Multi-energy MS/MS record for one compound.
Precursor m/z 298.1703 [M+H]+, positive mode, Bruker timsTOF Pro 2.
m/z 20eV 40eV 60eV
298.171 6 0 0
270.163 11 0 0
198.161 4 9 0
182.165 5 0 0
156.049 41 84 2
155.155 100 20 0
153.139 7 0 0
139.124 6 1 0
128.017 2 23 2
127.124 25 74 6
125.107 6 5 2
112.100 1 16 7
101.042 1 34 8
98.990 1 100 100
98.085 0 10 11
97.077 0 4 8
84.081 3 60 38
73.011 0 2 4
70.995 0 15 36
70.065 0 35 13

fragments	155.155 C9H19N2+, 127.124 C7H15N2+, 112.100 C6H12N2+, 98.085 C5H10N2+, 84.081 C5H10N+, 70.065 C4H8N+
formula	C13H23N5OS
smiles	CCN1CCN(CCCNC(=O)c2snnc2C)CC1
